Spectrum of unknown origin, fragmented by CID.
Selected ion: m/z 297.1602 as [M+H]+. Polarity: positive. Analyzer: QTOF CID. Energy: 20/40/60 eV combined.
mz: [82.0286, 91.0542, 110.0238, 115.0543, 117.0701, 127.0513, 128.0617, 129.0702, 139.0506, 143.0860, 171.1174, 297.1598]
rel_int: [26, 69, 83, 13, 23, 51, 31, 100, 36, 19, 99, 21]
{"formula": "C18H20N2O2", "smiles": "O=C(Cc1ccon1)N1CC2CCCCC21c1ccccc1", "name": "2-(1,2-oxazol-3-yl)-1-{6-phenyl-7-azabicyclo[4.2.0]octan-7-yl}ethan-1-one"}
